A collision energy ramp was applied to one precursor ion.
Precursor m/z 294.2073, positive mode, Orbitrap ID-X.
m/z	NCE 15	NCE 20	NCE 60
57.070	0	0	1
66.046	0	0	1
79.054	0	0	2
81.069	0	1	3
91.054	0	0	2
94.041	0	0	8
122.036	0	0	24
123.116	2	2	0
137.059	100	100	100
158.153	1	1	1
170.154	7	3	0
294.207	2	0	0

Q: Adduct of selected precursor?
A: [M+H]+
Q: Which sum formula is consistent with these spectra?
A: C17H27NO3
Q: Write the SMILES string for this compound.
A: C(C)(C)CCCCCC(=O)NCc1ccc(O)c(OC)c1
Q: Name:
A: Nordihydrocapsaicin
Q: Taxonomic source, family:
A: Solanaceae
